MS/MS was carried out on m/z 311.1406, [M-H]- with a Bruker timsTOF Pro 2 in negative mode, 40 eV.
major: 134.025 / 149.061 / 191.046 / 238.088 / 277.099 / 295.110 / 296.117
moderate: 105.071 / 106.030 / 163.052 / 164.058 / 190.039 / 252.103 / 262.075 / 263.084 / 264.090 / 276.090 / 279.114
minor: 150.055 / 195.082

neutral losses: CH3 (a methyl radical) to 296.117
formula: C18H20N2O3
groups: amide, methoxy, benzene ring
smiles: CNC(=O)c1cc(OC)ccc1NC(=O)c1ccc(C)cc1C
